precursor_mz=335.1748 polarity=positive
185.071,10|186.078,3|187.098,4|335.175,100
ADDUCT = [M+H]+
CANDIDATE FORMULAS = C18H26ClF3 (0.0 ppm), C21H22N2O2 (-1.8 ppm), C16H22F4N2O (+2.1 ppm), C15H27ClF4O (-3.4 ppm); 19 CHNOPSFCl formulas within 5 ppm
FORMULA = C21H22N2O2
FRAGMENTS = 187.098 C12H13NO+, 185.071 C11H9N2O+
GROUPS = amide; benzene ring; pyridine
SMILES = c1(NC(=O)COc2cc(C)ccc2C(C)C)cccc2ncccc12
INSTRUMENT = Orbitrap ID-X
COLLISION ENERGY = 20% (normalized)
